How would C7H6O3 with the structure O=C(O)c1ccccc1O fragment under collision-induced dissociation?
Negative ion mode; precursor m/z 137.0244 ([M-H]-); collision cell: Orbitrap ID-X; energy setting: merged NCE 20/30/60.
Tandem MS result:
peaks:
  137.0236: 35
  93.0340: 100  # C6H5O-
  65.0391: 13  # C5H5-
